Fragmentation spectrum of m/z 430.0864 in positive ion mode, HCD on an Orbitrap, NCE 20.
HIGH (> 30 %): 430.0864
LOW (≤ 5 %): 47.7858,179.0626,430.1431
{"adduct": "[M+H]+", "formula": "C18H18F3N3O2S2", "smiles": "Cc1nn(CCNS(=O)(=O)c2cccc(C(F)(F)F)c2)c(C)c1-c1ccsc1"}
